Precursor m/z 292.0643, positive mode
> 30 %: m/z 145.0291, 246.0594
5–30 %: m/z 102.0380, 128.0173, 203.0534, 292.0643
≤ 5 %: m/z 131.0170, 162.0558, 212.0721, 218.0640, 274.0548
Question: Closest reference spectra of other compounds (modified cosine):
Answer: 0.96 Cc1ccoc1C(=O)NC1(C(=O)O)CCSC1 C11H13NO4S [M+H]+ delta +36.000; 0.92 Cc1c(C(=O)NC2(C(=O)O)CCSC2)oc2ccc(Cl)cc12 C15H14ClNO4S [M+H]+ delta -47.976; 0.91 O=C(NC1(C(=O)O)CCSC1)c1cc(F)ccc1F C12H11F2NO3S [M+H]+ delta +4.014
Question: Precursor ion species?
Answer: [M+H]+
Question: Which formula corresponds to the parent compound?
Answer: C14H13NO4S
Question: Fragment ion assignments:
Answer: 246.0594 C13H12NO2S+; 145.0291 C9H5O2+; 128.0173 C5H6NOS+; 102.0380 C4H8NS+
Question: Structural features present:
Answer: carboxylic acid, amide, thioether, benzene ring, furan
Question: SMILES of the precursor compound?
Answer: O=C(NC1(C(=O)O)CCSC1)c1cc2ccccc2o1
Question: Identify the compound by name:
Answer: 3-(1-benzofuran-2-amido)thiolane-3-carboxylic acid
Question: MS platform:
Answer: Bruker timsTOF Pro 2
Question: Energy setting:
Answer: 20 eV
Question: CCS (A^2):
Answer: 162.8
